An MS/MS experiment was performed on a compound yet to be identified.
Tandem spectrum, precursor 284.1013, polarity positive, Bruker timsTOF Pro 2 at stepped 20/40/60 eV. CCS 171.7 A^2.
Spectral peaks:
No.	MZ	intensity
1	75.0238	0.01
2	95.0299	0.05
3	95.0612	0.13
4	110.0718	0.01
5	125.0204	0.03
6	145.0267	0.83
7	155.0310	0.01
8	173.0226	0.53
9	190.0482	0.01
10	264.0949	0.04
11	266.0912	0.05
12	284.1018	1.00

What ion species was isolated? [M+H]+. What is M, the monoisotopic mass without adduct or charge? 283.0932. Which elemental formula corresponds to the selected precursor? C13H13F3N3O+. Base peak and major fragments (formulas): 266.0912 C13H11F3N3+; 264.0949 C13H12F2N3O+; 173.0226 C8H4F3O+; 145.0267 C7H4F3+. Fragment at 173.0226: C8H4F3O+. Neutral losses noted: H2O (water) to 266.0912; FH (hydrogen fluoride) to 264.0949. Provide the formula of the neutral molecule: C13H12F3N3O. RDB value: 8. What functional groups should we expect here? amide, benzene ring, pyrazole, trifluoromethyl. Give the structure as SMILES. Cc1n[nH]c(C)c1NC(=O)c1cccc(C(F)(F)F)c1.
